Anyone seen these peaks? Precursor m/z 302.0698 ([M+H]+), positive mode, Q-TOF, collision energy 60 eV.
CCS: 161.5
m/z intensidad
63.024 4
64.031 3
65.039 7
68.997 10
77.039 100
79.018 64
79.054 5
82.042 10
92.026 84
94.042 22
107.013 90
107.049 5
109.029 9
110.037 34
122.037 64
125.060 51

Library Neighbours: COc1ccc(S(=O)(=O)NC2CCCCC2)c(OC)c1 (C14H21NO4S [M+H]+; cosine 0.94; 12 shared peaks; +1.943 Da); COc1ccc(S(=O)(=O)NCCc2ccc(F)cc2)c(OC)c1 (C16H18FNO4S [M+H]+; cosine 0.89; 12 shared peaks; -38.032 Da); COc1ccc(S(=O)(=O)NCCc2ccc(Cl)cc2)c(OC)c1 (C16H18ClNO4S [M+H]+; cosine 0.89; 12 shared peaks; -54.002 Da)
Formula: C12H15NO6S
Fragments: 125.060 C7H9O2+, 122.037 C7H6O2+, 94.042 C6H6O+, 92.026 C6H4O+, 77.039 C6H5+
Diagnostic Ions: 77.039 = phenyl
Smiles: COc1ccc(S(=O)(=O)N2CC(C(=O)O)C2)c(OC)c1
